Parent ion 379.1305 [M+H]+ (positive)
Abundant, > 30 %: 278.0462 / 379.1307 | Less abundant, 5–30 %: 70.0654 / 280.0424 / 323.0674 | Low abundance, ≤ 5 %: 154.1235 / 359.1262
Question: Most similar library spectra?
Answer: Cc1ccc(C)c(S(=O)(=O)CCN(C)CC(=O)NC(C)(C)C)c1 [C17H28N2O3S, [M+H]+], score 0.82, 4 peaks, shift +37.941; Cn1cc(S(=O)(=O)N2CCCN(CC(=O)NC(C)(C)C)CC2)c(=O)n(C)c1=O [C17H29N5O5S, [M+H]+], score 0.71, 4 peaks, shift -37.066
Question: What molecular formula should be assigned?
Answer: C16H21F3N2O3S
Question: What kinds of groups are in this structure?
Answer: amide, sulfonamide, benzene ring, pyrrolidine, trifluoromethyl
Question: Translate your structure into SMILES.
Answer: CCC(C)NC(=O)C1CCCN1S(=O)(=O)c1ccccc1C(F)(F)F
Question: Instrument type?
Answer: Bruker timsTOF Pro 2
Question: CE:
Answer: 20 eV
Question: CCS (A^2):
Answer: 175.8
